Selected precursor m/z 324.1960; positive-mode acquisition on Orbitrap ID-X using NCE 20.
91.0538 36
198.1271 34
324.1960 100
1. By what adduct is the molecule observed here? [M+H]+
2. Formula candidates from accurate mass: C12H27FN5O2P (+0.3 ppm), C21H25NO2 (+0.6 ppm), C14H25N7S (-1.5 ppm), C16H25F4NO (+4.6 ppm); 11 CHNOPSFCl formulas within 5 ppm
3. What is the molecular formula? C21H25NO2
4. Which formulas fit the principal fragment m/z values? 198.1271 C14H16N+; 91.0538 C7H7+
5. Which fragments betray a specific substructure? 91.0538 = benzyl/tropylium
6. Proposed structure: O=C(O)C1CCC(N(Cc2ccccc2)Cc2ccccc2)CC1
